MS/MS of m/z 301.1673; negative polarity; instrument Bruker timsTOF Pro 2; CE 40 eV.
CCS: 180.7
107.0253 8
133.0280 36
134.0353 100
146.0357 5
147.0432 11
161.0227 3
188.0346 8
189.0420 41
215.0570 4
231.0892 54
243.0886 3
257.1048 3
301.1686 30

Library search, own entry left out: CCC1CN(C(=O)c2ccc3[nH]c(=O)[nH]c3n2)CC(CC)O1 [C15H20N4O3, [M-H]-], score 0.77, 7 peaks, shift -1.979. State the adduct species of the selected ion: [M-H]-. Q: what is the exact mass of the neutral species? 302.1743. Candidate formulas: C16H22N4O2 (+1.0 ppm), C15H27ClN2O2 (-5.1 ppm), C9H19FN10O (+6.1 ppm), C10H24F2N4O4 (-6.6 ppm); 17 CHNOPSFCl formulas within 10 ppm. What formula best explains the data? C16H22N4O2. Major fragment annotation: 231.0892 C11H11N4O2-, 189.0420 C8H5N4O2-, 134.0353 C6H4N3O-. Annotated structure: CC(C)C1CN(C(=O)c2ccc3[nH]c(=O)[nH]c3n2)C1C(C)C.
